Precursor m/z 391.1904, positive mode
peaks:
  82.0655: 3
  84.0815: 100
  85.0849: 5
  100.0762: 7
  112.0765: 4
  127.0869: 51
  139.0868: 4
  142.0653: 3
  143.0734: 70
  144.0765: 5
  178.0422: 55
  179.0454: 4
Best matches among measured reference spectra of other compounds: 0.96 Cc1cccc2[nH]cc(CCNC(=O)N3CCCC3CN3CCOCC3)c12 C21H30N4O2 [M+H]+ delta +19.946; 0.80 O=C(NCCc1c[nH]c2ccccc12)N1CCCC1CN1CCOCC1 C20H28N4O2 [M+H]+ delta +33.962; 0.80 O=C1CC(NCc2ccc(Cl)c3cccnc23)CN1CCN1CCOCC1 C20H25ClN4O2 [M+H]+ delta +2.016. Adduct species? [M+H]+. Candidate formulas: C10H30N8O4S2 (-0.1 ppm), C17H28ClFN4O3 (-0.7 ppm), C20H27ClN4O2 (+2.2 ppm), C10H22F4N10O2 (-8.2 ppm); 100 CHNOPSFCl formulas within 10 ppm. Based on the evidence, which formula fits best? C20H27ClN4O2. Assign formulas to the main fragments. 178.0422 C10H9ClN+, 143.0734 C10H9N+, 84.0815 C5H10N+. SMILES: O=C(NCCc1c[nH]c2cc(Cl)ccc12)N1CCCC1CN1CCOCC1. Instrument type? Bruker timsTOF Pro 2. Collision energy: 60 eV. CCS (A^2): 185.7.
